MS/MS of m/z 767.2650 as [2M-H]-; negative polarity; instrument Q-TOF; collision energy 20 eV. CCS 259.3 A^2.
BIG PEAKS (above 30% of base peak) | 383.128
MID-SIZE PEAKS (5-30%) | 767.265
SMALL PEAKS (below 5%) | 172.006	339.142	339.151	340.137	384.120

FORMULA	C17H24N2O6S
PRECURSOR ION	C34H47N4O12S2-
SMILES	O=S(N)(=O)c1ccc(N2CC(C)OC3(CCOC(C)C3)C2)c(C(=O)O)c1
